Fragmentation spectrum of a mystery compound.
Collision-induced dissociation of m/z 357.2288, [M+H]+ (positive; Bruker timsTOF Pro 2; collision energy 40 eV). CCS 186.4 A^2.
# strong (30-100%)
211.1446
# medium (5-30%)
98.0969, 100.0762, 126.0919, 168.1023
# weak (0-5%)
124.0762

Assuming [M+H]+, subtracting the adduct gives 357.2288 - 1.0073 = 356.2215 Da for the neutral.
Accurate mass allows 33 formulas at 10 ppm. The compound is C20H28N4O2 (+0.8 ppm, 9 rings plus double bonds).
Peak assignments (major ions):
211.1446 C11H19N2O2+, loss of C9H10N2
168.1023 C9H14NO2+, loss of C11H15N3
126.0919 C7H12NO+, loss of C13H17N3O
100.0762 C5H10NO+, loss of C15H19N3O; methylene-morpholinium
98.0969 C6H12N+, loss of C14H17N3O2
Cleavage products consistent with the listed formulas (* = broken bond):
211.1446 *CN1CCCC(C(=O)N2CCOCC2)C1
126.0919 *CN1CCCC(C(*)=O)C1
98.0969 *CN1CCCC(*)C1
We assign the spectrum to 1-methyl-2-{2-[3-(morpholine-4-carbonyl)piperidin-1-yl]ethyl}-1H-1,3-benzodiazole, formula C20H28N4O2, SMILES Cn1c(CCN2CCCC(C(=O)N3CCOCC3)C2)nc2ccccc21.
